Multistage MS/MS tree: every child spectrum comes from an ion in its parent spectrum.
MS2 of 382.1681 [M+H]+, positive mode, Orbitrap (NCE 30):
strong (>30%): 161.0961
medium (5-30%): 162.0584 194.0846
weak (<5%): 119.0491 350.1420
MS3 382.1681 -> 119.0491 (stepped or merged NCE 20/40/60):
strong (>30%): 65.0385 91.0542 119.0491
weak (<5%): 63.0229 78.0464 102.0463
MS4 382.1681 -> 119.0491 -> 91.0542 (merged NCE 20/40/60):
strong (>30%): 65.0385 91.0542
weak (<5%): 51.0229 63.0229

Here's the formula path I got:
C19H28NO5S+ -(C11H21NO4S)-> C8H7O+ -(CO)-> C7H7+
- MolecularFormula: C19H27NO5S
- Compound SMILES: COCCN(C(=O)C1CC(C)(C)Oc2ccccc21)C1CCS(=O)(=O)C1
